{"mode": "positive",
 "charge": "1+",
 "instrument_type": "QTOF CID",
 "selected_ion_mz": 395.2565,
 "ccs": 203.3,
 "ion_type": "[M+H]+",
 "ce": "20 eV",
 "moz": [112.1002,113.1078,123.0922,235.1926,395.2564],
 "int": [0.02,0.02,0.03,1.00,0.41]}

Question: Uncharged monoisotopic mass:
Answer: 394.2481
Question: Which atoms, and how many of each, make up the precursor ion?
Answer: C22H31N6O+
Question: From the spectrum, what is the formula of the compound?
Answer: C22H30N6O
Question: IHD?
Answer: 11
Question: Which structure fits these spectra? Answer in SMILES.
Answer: Cc1ccc(-c2noc(C(C)N3CCN(Cc4ccn(C(C)C)n4)CC3)n2)cc1
